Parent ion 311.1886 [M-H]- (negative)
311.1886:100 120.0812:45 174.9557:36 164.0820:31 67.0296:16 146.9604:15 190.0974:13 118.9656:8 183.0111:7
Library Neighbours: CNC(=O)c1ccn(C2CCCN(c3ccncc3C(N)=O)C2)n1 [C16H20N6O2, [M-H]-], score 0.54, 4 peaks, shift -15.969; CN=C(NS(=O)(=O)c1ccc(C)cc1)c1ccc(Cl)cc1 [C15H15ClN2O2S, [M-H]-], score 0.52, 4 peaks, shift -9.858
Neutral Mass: 312.1950
Formula: C18H24N4O
Precursor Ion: C18H23N4O-
Fragments: 190.0974 C10H12N3O-; 164.0820 C8H10N3O-; 120.0812 C8H10N-
Smiles: Cc1ccc(C)c(N2CCN(c3nc(=O)c(C)c(C)[nH]3)CC2)c1
Instrument: Orbitrap ID-X
Collision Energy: stepped or merged NCE 20/45/60
